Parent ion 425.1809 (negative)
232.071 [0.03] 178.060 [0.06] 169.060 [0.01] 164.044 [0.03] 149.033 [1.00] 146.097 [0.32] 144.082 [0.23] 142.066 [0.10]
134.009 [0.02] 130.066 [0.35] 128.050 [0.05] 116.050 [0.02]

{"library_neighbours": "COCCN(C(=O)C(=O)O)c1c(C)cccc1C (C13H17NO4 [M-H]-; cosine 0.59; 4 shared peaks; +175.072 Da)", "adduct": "[M+HCOO]-", "candidate_formulas": "C19H23F3N4O (+0.8 ppm), C16H30ClFN4OS (+3.7 ppm), C18H33FO3S2 (-7.4 ppm); 70 CHNOPSFCl formulas within 10 ppm", "formula": "C19H23F3N4O", "precursor_ion": "C20H24F3N4O3-", "smiles": "CC1CCc2ccccc2N1CCC(=O)NCc1cn(C)nc1C(F)(F)F", "instrument": "Bruker timsTOF Pro 2", "collision_energy": "60 eV", "ccs": "199.8"}
